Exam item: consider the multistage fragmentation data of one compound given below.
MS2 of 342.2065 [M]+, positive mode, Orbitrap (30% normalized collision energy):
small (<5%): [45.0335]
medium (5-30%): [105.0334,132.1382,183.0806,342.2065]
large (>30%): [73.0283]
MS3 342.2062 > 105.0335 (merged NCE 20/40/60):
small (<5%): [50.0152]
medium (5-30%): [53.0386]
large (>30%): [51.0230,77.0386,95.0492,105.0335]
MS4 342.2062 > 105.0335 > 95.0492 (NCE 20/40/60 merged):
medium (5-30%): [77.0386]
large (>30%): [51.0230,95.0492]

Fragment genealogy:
C21H28NO3+ -(C14H23NO2)-> C7H5O+
{"formula": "C21H28NO3+", "smiles": "CC[N+](C)(CC)CCOC(=O)C(O)(c1ccccc1)c1ccccc1", "name": "Methylbenactyzium"}
